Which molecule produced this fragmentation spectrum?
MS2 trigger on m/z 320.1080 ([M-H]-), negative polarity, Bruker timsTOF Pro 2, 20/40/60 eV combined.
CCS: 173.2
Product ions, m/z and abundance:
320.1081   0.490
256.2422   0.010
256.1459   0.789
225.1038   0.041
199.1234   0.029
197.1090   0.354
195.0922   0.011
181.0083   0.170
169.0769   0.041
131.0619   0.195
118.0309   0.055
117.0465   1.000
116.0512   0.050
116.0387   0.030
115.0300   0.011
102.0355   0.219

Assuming [M-H]-, subtracting the adduct gives 320.1080 + 1.0073 = 321.1153 Da for the neutral.
My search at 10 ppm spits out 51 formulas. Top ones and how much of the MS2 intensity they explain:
C15H19N3O3S +1.8 ppm, 100%
C12H20FN3O4S -1.8 ppm, 98%
C13H24NO4PS -3.4 ppm, 100%
C11H23F3NO2PS +4.2 ppm, 99%
C9H20N7O2PS +5.0 ppm, 100%
Tied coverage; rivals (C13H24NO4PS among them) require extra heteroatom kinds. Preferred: C15H19N3O3S, +1.8 ppm, RDBE 8.
Given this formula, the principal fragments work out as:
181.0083 C7H5N2O2S-, loss of C8H13NO
102.0355 C7H4N-, loss of C8H14N2O3S
Cleavage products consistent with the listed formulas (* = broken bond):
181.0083 *NS(=O)(=O)c1ccc(C#N)cc1
102.0355 *c1ccc(C#N)cc1
Correct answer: CNC(=O)C1(NS(=O)(=O)c2ccc(C#N)cc2)CCCCC1 with formula C15H19N3O3S
